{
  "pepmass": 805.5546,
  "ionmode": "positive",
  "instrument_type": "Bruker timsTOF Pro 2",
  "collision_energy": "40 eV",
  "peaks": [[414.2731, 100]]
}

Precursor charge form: [2M+Na]+
Mass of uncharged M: 391.2835
From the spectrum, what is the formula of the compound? C22H37N3O3
Q: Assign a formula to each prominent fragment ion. 414.2731 C22H37N3NaO3+
